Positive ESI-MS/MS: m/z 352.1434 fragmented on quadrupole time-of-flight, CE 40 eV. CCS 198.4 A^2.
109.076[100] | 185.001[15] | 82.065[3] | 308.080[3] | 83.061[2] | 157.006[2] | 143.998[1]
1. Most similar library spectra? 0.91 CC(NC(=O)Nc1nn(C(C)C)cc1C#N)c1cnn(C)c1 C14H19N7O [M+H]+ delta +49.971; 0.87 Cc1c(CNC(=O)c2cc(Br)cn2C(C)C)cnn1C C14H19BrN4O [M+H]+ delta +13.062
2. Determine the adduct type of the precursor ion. [M+H]+
3. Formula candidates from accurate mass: C18H17F4N3 (+0.7 ppm), C17H22ClN3O3 (+3.3 ppm), C10H24F3N5OS2 (-3.7 ppm), C18H17N5O3 (+8.5 ppm), C14H22FNO8 (+9.1 ppm); 65 CHNOPSFCl formulas within 10 ppm
4. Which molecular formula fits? C17H22ClN3O3
5. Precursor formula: C17H23ClN3O3+
6. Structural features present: amide; methoxy; benzene ring; pyrazole; aryl chloride
7. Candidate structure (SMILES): CCCOc1c(Cl)cc(C(=O)NC(C)c2cnn(C)c2)cc1OC
